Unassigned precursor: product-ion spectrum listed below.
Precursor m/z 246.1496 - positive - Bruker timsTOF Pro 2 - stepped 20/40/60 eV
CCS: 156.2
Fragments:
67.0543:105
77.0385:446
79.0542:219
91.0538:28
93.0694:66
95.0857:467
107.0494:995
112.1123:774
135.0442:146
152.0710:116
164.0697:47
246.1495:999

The [M+H-H2O]+ assignment implies a neutral mass of 246.1496 + 17.0033 = 263.1529 Da.
Against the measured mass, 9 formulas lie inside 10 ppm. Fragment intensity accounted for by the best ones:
C8H21N7OS +0.2 ppm, 59%
C15H21NO3 +2.8 ppm, 96%
C10H22ClN5O +6.1 ppm, 47%
C9H22N5O2P +6.8 ppm, 90%
C8H18FN7O2 +8.7 ppm, 90%
Record: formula C15H21NO3; mass accuracy +2.8 ppm; RDBE 6; chosen by fragment support.
Subformula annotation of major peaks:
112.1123 C7H14N+, loss of C8H6O2
107.0494 C7H7O+, loss of C8H13NO
95.0857 C7H11+, loss of C8H9NO2
79.0542 C6H7+, loss of C9H13NO2
77.0385 C6H5+, loss of C9H15NO2; phenyl
Answer: C15H21NO3, O=C(Cc1ccccc1O)NCC1CCCCC1O
